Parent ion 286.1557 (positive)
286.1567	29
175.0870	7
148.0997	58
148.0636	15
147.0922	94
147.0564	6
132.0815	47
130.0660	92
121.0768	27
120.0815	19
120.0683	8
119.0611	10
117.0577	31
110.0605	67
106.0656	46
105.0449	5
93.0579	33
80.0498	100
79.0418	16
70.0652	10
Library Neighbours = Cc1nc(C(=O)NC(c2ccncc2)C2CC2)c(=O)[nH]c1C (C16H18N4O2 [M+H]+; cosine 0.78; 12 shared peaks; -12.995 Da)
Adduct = [M+H]+
Formula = C16H19N3O2
Smiles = Cc1noc(C)c1CC(=O)N1CCCC1c1ccncc1
Name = 2-(3,5-dimethyl-1,2-oxazol-4-yl)-1-[2-(pyridin-4-yl)pyrrolidin-1-yl]ethan-1-one
Instrument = Bruker timsTOF Pro 2
Collision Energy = 40 eV
Ccs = 167.3
